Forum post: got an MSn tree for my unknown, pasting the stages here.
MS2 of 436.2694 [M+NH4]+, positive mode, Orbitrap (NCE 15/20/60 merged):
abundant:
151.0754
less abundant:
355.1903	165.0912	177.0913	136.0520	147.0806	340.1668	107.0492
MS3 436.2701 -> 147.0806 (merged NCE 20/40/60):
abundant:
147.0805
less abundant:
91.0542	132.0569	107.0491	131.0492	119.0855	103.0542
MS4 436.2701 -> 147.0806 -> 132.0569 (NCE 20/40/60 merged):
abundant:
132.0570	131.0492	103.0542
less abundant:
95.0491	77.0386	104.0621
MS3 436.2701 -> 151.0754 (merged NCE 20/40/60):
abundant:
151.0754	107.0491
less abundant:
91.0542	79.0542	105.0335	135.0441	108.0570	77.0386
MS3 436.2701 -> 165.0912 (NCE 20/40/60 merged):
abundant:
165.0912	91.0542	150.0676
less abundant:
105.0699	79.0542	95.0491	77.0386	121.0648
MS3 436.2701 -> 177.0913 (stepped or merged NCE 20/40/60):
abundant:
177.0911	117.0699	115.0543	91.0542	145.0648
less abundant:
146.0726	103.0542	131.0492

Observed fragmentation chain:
C24H38NO6+ -(C14H27NO5)-> C10H11O+ -(CH3)-> C9H8O+
C24H38NO6+ -(C15H27NO4)-> C9H11O2+
C24H38NO6+ -(C14H25NO4)-> C10H13O2+
C24H38NO6+ -(C13H25NO4)-> C11H13O2+
Formula: C24H34O6
Np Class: Shikimates and Phenylpropanoids; Lignans; Dibenzylbutane lignans
Smiles: COCC(Cc1ccc(OC)c(OC)c1)C(COC)Cc1ccc(OC)c(OC)c1
Name: Phyllanthin
